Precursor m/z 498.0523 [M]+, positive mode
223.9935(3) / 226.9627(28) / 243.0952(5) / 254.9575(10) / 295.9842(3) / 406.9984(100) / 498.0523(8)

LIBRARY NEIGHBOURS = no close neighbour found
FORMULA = C24H21ClN3OS3+
GROUPS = aniline nitrogen, thioether, benzene ring, thiazole, aryl chloride
SMILES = CCn1c(=Cc2scc[n+]2Cc2ccccc2)sc(=C2Sc3cc(Cl)ccc3N2C)c1=O
INSTRUMENT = Orbitrap ID-X
COLLISION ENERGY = 30% (normalized)
